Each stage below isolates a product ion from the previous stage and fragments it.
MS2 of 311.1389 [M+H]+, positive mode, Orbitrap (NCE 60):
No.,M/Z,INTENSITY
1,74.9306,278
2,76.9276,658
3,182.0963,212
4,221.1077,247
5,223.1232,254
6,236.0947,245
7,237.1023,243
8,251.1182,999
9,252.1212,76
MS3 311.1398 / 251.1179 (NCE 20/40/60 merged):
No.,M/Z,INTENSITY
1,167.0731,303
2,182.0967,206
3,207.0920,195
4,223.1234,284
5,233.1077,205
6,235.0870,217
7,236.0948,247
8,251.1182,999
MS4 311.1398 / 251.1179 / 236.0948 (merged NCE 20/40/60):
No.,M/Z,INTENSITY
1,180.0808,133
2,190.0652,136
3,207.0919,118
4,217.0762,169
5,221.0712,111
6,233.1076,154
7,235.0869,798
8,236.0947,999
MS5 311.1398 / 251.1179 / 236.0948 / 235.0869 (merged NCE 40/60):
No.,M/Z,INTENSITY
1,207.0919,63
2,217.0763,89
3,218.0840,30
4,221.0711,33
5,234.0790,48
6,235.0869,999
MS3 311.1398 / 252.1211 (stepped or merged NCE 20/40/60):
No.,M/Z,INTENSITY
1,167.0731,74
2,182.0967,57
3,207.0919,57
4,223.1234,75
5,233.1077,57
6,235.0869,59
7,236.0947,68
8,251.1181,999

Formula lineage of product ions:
C18H19N2O3+, minus C2H4O2 gives C16H15N2O+, minus CH3 gives C15H12N2O+, minus H gives C15H11N2O+
Formula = C18H18N2O3
Smiles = [nH]1c(C)c(CCC(=O)O)c(C)c1C=C1C(=O)Nc2ccccc21
Name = Orantinib
